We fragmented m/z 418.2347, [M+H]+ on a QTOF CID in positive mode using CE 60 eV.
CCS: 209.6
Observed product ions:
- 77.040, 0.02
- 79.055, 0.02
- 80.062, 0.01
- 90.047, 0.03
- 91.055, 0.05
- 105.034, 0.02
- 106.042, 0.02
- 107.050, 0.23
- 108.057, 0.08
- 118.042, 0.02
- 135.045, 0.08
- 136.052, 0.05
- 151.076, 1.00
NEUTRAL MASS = 417.2264
PRECURSOR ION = C22H32N3O5+
FRAGMENTS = 151.076 C9H11O2+, 135.045 C8H7O2+, 107.050 C7H7O+, 91.055 C7H7+
DIAGNOSTIC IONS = 107.050 = hydroxybenzyl, 91.055 = benzyl/tropylium, 77.040 = phenyl
FORMULA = C22H31N3O5
RDBE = 9
GROUPS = methoxy; tertiary amine; benzene ring; piperidine
SMILES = COc1ccc(CN2CCC(OC)(c3nc(C4CCOCC4)no3)CC2)cc1OC
